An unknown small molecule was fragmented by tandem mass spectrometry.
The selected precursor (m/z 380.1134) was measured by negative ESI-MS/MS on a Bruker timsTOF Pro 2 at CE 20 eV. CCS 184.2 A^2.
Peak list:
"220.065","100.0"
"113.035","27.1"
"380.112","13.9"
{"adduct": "[M+HCOO]-", "precursor_ion": "C16H19ClN5O4-", "formula": "C15H18ClN5O2", "rdbe": "9", "smiles": "c1cc(N2CCN(C(=O)CNC(=O)NC)CC2)c(Cl)cc1C#N"}
